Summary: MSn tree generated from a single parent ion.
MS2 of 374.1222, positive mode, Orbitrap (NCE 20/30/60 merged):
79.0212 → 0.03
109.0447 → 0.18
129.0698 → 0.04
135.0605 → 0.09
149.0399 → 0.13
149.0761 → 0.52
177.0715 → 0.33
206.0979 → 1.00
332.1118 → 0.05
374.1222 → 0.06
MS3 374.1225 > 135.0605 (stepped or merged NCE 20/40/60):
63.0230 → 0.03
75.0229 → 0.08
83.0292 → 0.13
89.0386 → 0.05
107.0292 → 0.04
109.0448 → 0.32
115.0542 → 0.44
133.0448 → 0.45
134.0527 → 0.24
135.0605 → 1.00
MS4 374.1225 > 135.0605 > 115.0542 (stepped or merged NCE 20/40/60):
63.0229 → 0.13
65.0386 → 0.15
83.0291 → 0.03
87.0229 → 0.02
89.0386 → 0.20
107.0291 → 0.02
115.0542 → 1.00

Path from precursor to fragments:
C20H21FNO3S+ -(C11H13NO3S)-> C9H8F+ -(FH)-> C9H7+
Q: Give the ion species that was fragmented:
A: [M+H]+
Q: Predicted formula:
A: C20H20FNO3S
Q: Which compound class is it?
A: Thienopyridines
Q: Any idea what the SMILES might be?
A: CC(=O)Oc1cc2c(s1)CCN(C(C(=O)C1CC1)c1ccccc1F)C2
Q: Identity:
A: Prasugrel
